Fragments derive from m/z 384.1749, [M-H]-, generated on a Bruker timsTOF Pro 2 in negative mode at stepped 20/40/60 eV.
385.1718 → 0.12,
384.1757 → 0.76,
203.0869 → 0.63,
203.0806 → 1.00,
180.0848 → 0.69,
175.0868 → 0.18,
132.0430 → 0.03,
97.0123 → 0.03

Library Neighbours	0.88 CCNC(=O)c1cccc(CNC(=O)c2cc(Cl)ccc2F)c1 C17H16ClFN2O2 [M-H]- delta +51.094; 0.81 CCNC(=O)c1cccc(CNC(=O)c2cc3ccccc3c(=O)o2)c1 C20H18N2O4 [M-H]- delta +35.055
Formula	C21H27N3O2S
Fragments	203.0806 C11H11N2O2-, 180.0848 C10H14NS-, 175.0868 C10H11N2O-, 132.0430 C8H6NO-, 97.0123 C5H5S-
Groups	amide, tertiary amine, benzene ring, piperidine, thiophene
Smiles	CCNC(=O)c1cccc(CNC(=O)c2ccc(CN3CCCCC3)s2)c1
Name	N-{[3-(ethylcarbamoyl)phenyl]methyl}-5-[(piperidin-1-yl)methyl]thiophene-2-carboxamide
